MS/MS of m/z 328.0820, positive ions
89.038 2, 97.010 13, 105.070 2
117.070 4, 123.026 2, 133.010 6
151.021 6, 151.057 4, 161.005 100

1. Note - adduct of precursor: [M+H]+
2. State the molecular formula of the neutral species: C18H17NOS2
3. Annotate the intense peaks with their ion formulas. 161.005 C9H5OS+, 151.057 C9H11S+, 151.021 C8H7OS+, 133.010 C8H5S+, 97.010 C5H5S+
4. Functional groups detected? amide, benzene ring, piperidine, thiophene
5. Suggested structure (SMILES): O=C(c1cc2ccccc2s1)N1CCC(c2ccsc2)CC1
6. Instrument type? Orbitrap ID-X
7. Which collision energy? NCE 60%
